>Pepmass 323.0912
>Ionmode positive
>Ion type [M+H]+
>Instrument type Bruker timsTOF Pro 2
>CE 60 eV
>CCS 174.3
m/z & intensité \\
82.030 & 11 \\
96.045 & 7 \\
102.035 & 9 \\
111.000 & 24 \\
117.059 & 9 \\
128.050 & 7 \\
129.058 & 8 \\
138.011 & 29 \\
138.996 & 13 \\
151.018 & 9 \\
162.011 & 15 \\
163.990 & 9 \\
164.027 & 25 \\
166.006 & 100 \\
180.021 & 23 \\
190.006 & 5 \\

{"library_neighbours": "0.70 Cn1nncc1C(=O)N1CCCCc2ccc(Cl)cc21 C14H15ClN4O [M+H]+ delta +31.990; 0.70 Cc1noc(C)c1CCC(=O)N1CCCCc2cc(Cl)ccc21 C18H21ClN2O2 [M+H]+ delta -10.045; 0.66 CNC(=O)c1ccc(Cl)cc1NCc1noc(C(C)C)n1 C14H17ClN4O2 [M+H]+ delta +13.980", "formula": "C14H15ClN4O3", "precursor_ion": "C14H16ClN4O3+", "fragments": "166.006 C8H5ClNO+, 138.011 C7H5ClN+, 111.000 C6H4Cl+", "smiles": "Cn1c(CNc2cc(Cl)ccc2C(N)=O)cc(=O)n(C)c1=O"}
